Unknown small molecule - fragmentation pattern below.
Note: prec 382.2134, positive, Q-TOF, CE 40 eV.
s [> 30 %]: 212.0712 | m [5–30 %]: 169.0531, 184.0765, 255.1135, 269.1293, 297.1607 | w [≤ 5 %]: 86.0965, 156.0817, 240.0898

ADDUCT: [M+H]+
FORMULA: C22H27N3O3
SMILES: CC1(C)C(=O)N(CCC)CCN1C(=O)c1ccc(OC)c(-c2ccccn2)c1
